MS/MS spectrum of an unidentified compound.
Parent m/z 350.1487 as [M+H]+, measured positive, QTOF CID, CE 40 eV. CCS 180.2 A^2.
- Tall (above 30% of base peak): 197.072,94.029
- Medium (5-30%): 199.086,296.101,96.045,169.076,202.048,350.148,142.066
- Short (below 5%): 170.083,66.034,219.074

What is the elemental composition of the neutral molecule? C18H18F3N3O. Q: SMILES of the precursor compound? Cc1nc(-c2ccccc2)ncc1C(=O)N(CC(F)(F)F)C1CCC1. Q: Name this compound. N-cyclobutyl-4-methyl-2-phenyl-N-(2,2,2-trifluoroethyl)pyrimidine-5-carboxamide.
